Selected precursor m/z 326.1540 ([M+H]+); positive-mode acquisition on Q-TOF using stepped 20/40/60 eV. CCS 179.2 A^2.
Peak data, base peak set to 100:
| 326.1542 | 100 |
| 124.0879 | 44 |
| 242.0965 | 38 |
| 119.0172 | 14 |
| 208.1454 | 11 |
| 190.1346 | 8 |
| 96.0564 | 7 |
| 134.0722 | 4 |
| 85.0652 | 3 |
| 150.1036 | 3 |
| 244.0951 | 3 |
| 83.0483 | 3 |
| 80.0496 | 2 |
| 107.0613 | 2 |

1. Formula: C15H23N3O3S
2. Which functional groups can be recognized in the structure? amide, pyrazole
3. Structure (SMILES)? CC(C)CC(=O)Nc1cc(C2CC2)nn1C1CCS(=O)(=O)C1
4. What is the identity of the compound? N-[3-cyclopropyl-1-(1,1-dioxo-1lambda6-thiolan-3-yl)-1H-pyrazol-5-yl]-3-methylbutanamide
